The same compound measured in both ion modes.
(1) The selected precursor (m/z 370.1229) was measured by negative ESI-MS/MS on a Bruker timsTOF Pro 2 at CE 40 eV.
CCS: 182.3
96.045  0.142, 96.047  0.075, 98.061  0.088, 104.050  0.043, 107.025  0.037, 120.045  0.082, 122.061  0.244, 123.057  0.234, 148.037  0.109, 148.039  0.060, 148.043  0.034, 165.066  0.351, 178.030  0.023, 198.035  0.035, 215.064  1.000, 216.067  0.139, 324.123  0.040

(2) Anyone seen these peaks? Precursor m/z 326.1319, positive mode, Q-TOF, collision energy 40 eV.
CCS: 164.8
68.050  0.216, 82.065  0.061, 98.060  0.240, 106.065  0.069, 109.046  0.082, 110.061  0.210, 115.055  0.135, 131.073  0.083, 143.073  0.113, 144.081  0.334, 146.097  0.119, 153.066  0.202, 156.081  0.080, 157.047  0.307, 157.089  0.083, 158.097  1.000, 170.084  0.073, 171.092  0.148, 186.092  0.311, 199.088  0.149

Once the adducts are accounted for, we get 325.1247 from 370.1229 as [M+HCOO]-; 325.1246 from 326.1319 as [M+H]+.
formula: C15H17F2N3O3
fragments: from the [M+HCOO]- precursor, 215.064 C9H9F2N2O2-; 165.066 C8H9N2O2-; 123.057 C6H7N2O-; 122.061 C7H8NO-; 96.045 C5H6NO-
smiles: Cc1noc(C)c1CNC(=O)NCc1cccc(OC(F)F)c1
